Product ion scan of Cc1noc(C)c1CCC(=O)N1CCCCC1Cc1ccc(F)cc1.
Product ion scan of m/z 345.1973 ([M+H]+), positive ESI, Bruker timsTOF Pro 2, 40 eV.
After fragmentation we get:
82.0656:4[C5H8N+] 84.0813:6[C5H10N+] 86.0604:5[C4H8NO+] 109.0452:100[C7H6F+] 110.0605:96[C6H8NO+] 124.0761:6[C7H10NO+] 128.0710:6 135.0610:41[C9H8F+] 149.0764:7[C10H10F+] 152.0717:29[C8H10NO2+] 192.1192:5[C12H15FN+] 193.1346:7 194.1350:52[C12H17FN+] 220.1143:3[C13H15FNO+] 260.1451:7 262.1607:10 301.1709:6[C18H22FN2O+] 303.1876:6[C18H24FN2O+] 304.1713:29 345.1991:13[C20H26FN2O2+]
